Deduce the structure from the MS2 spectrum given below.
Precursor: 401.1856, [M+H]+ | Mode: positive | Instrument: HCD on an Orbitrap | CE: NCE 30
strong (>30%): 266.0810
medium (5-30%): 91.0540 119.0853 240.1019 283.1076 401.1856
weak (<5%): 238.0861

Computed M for [M+H]+: 401.1856 - 1.0073 = 400.1783
Candidates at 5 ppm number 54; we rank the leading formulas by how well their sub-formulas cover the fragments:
C25H24N2O3 -0.9 ppm, 100%
C12H23F3N8O4 -2.8 ppm, 100%
C13H24F4N8S +0.6 ppm, 99%
C15H22F2N8O3 +0.1 ppm, 95%
Result: C25H24N2O3 (-0.9 ppm, RDBE 15). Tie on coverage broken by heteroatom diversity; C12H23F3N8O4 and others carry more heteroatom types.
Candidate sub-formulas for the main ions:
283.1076 C16H15N2O3+, loss of C9H10
266.0810 C16H12NO3+, loss of C9H13N
240.1019 C15H14NO2+, loss of C10H11NO
119.0853 C9H11+, loss of C16H14N2O3
91.0540 C7H7+, loss of C18H18N2O3; benzyl/tropylium
Annotation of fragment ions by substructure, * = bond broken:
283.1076 *NC(=O)c1ccc2c(c1)N(CC)C(=O)c1ccccc1O2
266.0810 *C(=O)c1ccc2c(c1)N(CC)C(=O)c1ccccc1O2
240.1019 *c1ccc2c(c1)N(CC)C(=O)c1ccccc1O2
119.0853 *CC(C)c1ccccc1
Answer: 10-ETHYL-11-OXO-N-(2-PHENYLPROPYL)-10,11-DIHYDRODIBENZO[B,F][1,4]OXAZEPINE-8-CARBOXAMIDE; C25H24N2O3; CCN1C(=O)c2ccccc2Oc2ccc(C(=O)NCC(C)c3ccccc3)cc21
